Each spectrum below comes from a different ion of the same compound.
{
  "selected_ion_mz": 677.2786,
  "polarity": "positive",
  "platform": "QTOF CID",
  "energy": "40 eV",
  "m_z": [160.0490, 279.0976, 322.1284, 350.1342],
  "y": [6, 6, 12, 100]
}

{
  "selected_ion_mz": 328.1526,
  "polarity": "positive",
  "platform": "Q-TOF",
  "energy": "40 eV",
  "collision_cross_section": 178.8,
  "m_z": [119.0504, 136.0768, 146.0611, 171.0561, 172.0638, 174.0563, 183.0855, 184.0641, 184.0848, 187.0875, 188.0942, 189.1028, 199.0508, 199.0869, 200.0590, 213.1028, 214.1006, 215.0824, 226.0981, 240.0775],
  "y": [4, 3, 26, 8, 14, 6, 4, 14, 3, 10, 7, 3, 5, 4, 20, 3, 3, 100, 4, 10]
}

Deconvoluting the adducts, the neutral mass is 327.1447 from 677.2786 as [2M+Na]+, 327.1453 from 328.1526 as [M+H]+.
1. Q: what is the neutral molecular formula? C15H17N7O2
2. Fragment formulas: from the [2M+Na]+ precursor, 350.1342 C15H17N7NaO2+; 160.0490 C6H7N3NaO+
3. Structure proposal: COc1ccc(-n2nc(C(=O)NCc3nnn(C)n3)cc2C)cc1
